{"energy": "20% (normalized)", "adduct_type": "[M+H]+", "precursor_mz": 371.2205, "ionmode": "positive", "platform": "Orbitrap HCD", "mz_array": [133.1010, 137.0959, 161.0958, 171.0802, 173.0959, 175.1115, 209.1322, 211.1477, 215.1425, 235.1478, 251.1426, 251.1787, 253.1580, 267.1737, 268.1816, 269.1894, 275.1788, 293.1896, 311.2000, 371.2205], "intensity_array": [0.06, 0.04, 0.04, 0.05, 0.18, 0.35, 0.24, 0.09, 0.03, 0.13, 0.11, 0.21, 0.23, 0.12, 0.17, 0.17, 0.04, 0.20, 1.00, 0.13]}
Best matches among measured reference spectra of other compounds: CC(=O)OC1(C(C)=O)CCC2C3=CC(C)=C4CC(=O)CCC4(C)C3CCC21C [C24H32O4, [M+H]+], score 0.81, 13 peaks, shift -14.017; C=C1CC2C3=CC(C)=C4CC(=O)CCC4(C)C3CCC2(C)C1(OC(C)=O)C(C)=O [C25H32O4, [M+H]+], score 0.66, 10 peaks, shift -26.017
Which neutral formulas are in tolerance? C16H35FN2O2S2 (+2.2 ppm), C23H30O4 (-3.2 ppm), C15H31FN2O7 (+4.6 ppm); 22 CHNOPSFCl formulas within 5 ppm
Formula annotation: C23H30O4
Which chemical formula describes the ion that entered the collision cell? C23H31O4+
Which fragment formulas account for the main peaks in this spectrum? 311.2000 C21H27O2+, 253.1580 C18H21O+, 251.1787 C19H23+, 209.1322 C16H17+, 175.1115 C12H15O+
Which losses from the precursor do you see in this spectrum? C2H4O2 (acetic acid) to 311.2000
Name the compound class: Pregnane steroids
Report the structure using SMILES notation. C1=C(C)C2=CC(=O)CCC2C2CCC3(C)C(CCC3(OC(C)=O)C(C)=O)C12
Name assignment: Nomegestrol acetate
